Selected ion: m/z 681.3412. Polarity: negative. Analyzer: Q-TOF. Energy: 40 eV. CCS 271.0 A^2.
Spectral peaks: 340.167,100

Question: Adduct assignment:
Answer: [2M-H]-
Question: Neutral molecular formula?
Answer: C19H23N3O3
